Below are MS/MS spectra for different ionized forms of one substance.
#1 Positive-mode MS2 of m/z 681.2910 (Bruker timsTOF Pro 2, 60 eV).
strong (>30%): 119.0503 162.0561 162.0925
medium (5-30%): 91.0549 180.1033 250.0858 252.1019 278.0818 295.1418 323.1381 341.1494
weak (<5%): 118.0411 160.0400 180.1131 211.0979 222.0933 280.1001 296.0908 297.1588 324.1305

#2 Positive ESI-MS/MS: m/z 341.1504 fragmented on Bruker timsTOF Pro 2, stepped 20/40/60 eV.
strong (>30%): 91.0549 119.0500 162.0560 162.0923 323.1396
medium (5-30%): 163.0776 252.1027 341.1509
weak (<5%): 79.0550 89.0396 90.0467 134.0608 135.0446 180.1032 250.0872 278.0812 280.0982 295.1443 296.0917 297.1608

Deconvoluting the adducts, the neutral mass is 340.1419 from 681.2910 as [2M+H]+; 340.1431 from 341.1504 as [M+H]+.
Formula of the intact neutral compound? C19H20N2O4. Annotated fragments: from the [M+H]+ precursor, 323.1396 C19H19N2O3+, 162.0923 C10H12NO+, 162.0560 C9H8NO2+, 119.0500 C8H7O+, 91.0549 C7H7+. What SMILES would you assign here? CN(C)C(=O)c1cccc(COC(=O)c2cc3c([nH]c2=O)CCC3)c1.
